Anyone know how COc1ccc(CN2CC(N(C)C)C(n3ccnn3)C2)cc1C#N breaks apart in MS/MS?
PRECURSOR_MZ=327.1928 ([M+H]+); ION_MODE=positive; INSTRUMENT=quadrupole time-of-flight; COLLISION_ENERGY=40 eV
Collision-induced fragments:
81.045|0.02 "C4H5N2+"
84.082|0.03 "C5H10N+"
91.055|0.21 "C7H7+"
96.069|0.04 "C5H8N2+"
118.067|0.02 "C8H8N+"
119.050|0.08 "C8H7O+"
146.061|1.00 "C9H8NO+"
Collision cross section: 184.3
